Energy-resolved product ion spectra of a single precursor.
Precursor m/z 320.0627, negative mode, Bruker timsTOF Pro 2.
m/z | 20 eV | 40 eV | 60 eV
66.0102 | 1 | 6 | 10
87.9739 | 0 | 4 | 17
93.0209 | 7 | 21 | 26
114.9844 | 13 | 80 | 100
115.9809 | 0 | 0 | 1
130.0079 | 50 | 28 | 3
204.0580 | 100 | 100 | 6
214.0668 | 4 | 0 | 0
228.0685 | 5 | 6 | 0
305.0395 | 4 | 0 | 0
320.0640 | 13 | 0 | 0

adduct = [M-H]-
formula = C13H12FN5O2S
smiles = Cc1ccc(-c2noc(Cn3cnnc3S(C)=O)n2)cc1F
